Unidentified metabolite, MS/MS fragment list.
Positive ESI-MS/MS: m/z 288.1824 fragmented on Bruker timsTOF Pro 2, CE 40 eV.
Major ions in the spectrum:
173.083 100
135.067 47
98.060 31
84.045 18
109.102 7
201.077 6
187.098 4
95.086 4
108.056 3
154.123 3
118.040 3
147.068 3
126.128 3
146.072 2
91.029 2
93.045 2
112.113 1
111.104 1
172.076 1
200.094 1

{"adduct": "[M+H]+", "formula": "C15H21N5O", "groups": "lactam; aniline nitrogen; nitrile; pyrimidine", "smiles": "Cc1cc(C#N)nc(NC2CCC(=O)NC2C(C)(C)C)n1"}
